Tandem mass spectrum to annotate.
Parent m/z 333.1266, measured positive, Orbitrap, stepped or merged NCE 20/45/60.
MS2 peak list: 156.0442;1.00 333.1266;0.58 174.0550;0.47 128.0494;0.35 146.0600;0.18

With [M+H]+ as the ion type, we get M = 333.1266 - 1.0073 = 332.1193.
Candidate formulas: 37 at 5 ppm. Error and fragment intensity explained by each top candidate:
C17H20N2O3S -0.4 ppm, 100%
C8H22FN6O3PS -0.8 ppm, 100%
C15H14F2N6O -1.2 ppm, 76%
C7H16ClF3N10 -2.0 ppm, 67%
Tie-break: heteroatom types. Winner C17H20N2O3S (-0.4 ppm, RDBE 9); runner-up C8H22FN6O3PS needs more element kinds.
Main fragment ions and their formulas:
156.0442 C10H6NO+, loss of C7H15NO2S
128.0494 C9H6N+, loss of C8H15NO3S
Here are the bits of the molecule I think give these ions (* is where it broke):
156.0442 *C(=O)c1cccc2cccnc12
128.0494 *c1cccc2cccnc12
The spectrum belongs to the C17H20N2O3S compound CS(=O)(=O)C1CCCN(C(=O)c2cccc3cccnc23)CC1.
